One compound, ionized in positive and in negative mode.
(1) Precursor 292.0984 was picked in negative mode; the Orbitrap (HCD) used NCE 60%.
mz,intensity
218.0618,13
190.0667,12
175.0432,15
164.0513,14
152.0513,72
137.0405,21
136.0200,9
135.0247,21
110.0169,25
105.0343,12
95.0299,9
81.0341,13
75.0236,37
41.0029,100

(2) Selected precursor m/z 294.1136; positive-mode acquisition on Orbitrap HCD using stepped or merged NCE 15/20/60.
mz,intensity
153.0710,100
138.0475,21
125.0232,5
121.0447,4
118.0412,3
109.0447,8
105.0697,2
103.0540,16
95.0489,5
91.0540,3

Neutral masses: 293.1057 from 292.0984 as [M-H]-, 293.1063 from 294.1136 as [M+H]+.
{"formula": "C15H16FNO4", "fragments": "from the [M+H]+ precursor, 153.0710 C9H10FO+; 138.0475 C8H7FO+; 125.0232 C6H5O3+; 109.0447 C7H6F+; 103.0540 C8H7+", "smiles": "COc1ccc(C(C)NCc2ccc(C(=O)O)o2)cc1F"}
